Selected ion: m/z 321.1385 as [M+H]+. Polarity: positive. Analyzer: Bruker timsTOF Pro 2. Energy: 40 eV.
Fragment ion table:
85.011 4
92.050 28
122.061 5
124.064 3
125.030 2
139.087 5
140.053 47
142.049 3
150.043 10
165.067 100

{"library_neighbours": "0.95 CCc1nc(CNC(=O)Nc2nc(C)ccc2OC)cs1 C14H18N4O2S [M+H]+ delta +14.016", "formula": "C15H20N4O2S", "precursor_ion": "C15H21N4O2S+", "smiles": "CCc1nc(C(C)NC(=O)Nc2nc(C)ccc2OC)cs1"}
